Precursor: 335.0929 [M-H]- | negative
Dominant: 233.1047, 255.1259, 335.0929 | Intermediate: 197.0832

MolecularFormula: C15H17ClN4O3. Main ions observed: 255.1259 C14H15N4O-, 233.1047 C11H13N4O2-, 197.0832 C11H9N4-. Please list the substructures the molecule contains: amide, furan, pyrimidine, aryl chloride. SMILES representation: Cc1nccc(NC2COCCC2NC(=O)c2ccoc2Cl)n1. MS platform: Bruker timsTOF Pro 2. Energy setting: 20 eV. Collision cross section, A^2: 188.8.
